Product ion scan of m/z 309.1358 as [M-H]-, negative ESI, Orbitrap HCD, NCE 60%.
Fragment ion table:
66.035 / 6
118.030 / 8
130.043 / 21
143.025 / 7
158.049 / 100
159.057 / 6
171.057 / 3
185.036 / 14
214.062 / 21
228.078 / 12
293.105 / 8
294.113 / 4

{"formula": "C17H18N4O2", "smiles": "COc1ccc(-c2[nH]ncc2C(=O)NCCn2cccc2)cc1"}
